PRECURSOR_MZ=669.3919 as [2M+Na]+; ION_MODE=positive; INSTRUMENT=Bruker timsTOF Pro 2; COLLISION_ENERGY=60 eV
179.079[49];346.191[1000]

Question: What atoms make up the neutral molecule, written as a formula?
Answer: C17H26FN3O2
Question: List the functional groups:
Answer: amide; urea; benzene ring; aryl fluoride
Question: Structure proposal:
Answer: CC(C)NC(=O)CCNC(=O)NCC(C)(C)c1ccccc1F
